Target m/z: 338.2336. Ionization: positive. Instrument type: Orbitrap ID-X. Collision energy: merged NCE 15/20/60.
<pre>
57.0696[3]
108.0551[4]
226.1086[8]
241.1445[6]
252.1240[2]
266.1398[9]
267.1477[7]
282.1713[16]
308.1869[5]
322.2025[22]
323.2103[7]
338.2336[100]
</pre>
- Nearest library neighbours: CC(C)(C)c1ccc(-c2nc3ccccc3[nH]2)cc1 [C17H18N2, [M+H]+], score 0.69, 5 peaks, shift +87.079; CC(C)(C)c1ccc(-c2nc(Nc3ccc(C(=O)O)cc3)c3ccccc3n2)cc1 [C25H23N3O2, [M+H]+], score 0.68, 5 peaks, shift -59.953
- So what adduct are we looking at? [M+H]+
- Formula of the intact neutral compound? C20H27N5
- For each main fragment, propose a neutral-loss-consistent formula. 322.2025 C19H24N5+; 282.1713 C16H20N5+; 266.1398 C15H16N5+
- Annotated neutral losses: C4H8 (butene) to 282.1713
- Diagnostic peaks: 57.0696 = butyl cation
- SMILES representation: CCCCNc1cc(C)nc2nc(-c3ccc(C(C)(C)C)cc3)nn12
